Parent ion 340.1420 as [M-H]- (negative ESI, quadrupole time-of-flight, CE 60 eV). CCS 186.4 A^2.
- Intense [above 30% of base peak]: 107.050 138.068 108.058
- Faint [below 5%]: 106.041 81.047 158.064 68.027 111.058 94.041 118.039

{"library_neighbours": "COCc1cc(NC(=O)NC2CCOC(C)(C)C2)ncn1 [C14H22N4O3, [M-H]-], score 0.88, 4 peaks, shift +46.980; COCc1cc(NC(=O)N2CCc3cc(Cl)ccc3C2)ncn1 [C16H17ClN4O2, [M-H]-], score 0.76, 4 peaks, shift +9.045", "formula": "C17H19N5O3", "fragments": "138.068 C6H8N3O-, 108.058 C5H6N3-, 106.041 C5H4N3-", "rdbe": "11", "smiles": "COCc1cc(NC(=O)N2CCc3c(cccc3C(N)=O)C2)ncn1"}
